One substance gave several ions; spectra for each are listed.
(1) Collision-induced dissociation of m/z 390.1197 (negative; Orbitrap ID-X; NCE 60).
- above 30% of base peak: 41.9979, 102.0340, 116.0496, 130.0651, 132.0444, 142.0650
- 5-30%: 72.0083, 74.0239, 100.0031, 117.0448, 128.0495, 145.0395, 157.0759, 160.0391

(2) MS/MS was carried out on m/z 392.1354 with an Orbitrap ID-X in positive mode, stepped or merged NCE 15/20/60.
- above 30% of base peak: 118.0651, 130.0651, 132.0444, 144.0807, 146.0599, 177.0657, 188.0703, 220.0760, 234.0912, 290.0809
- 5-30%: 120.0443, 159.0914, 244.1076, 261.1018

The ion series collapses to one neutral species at 391.1270 from 390.1197 as [M-H]-, 391.1281 from 392.1354 as [M+H]+.
- State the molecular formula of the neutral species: C20H17N5O4
- Which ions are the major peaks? from the [M+H]+ precursor, 188.0703 C11H10NO2+; 159.0914 C10H11N2+; 144.0807 C10H10N+; 130.0651 C9H8N+; 118.0651 C8H8N+
- Predicted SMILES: c1cccc2nnn(CC(=O)NC(Cc3c[nH]c4ccccc34)C(=O)O)c(=O)c12
